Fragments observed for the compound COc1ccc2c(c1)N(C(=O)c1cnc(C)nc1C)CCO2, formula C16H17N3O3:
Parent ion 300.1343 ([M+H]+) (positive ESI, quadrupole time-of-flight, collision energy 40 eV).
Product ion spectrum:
Ion m/z       abundance (%) label
=========================================
66.034        10.1
80.050        11.1
94.029        88.8
96.045        8.0
107.061       25.3          C6H7N2+
135.056       100.0         C7H7N2O+
136.076       5.0           C8H10NO+
137.071       29.9          C7H9N2O+
166.087       5.3           C9H12NO2+
199.027       6.2
227.058       17.8
242.083       12.4
243.078       14.3
244.084       16.0
Ion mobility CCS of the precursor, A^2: 167.1
